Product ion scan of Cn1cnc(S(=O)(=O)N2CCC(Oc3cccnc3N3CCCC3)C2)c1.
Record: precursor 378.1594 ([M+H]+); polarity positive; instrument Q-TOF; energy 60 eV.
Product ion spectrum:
82.0289 : 25
95.0368 : 12
111.0557 : 14
121.0401 : 14
123.0557 : 100
135.0555 : 16
163.0873 : 48
165.1027 : 69
CCS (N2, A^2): 181.8
